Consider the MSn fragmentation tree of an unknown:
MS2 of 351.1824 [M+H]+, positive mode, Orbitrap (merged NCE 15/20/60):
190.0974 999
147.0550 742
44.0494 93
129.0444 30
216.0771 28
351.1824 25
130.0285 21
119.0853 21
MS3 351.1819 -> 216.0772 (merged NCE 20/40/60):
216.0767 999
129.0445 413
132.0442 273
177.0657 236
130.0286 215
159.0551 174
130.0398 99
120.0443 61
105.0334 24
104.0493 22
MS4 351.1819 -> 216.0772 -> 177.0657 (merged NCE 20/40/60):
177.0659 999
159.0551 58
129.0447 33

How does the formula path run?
C20H23N4O2+ -(C9H13N)-> C11H10N3O2+ -(C2HN)-> C9H9N2O2+
Formula	C20H22N4O2
Smiles	Cc1cccc(CCNC(=O)N(C)Cc2nc3ccccc3c(=O)[nH]2)c1
